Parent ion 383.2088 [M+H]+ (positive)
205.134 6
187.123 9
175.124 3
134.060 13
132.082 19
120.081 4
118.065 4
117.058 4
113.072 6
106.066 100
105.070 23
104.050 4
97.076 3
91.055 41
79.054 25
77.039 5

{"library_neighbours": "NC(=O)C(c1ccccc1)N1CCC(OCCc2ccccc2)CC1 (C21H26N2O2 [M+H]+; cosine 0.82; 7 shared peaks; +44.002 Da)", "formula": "C21H26N4O3", "smiles": "NC(=O)C(c1ccccc1)N1CCN(C(C(N)=O)c2ccccc2)CC(O)C1", "instrument": "Bruker timsTOF Pro 2", "collision_energy": "60 eV", "ccs": "187.4"}
